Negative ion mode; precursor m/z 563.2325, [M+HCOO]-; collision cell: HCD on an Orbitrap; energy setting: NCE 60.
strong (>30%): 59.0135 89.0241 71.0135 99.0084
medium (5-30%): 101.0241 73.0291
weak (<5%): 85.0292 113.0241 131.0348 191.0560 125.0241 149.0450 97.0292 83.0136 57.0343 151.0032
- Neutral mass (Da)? 518.2363
- Which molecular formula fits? C24H38O12
- Precursor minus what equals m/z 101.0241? C21H34O11
- Signature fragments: 113.0241 = hexuronic-acid or hexose ring fragment, 59.0135 = acetate or sugar cross-ring ion
- Annotated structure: CC(=O)C=C=C1C(C)(C)CC(O)CC1(C)OC1OC(COC2OCC(O)(CO)C2O)C(O)C(O)C1O
